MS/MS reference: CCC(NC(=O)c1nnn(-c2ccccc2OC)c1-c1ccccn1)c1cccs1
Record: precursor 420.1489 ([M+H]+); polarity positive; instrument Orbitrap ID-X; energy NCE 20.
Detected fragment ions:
(97.010,0.02) C5H5S+
(125.042,0.54) C7H9S+
(225.102,0.04)
(236.058,0.04)
(251.082,0.18)
(253.085,0.02)
(279.088,0.25) C15H11N4O2+
(296.115,1.00) C15H14N5O2+
(420.149,0.09) C22H22N5O2S+
